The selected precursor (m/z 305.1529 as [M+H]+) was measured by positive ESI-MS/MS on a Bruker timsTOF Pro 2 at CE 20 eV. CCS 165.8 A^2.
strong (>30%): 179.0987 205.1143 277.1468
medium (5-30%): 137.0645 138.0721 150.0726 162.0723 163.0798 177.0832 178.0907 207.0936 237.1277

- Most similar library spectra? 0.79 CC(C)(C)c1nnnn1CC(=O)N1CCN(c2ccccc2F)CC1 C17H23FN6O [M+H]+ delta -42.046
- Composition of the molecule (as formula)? C14H17FN6O
- Neutral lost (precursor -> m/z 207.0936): C3H6N4
- Which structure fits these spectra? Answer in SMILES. Cc1nnnn1CC(=O)N1CCN(c2ccc(F)cc2)CC1
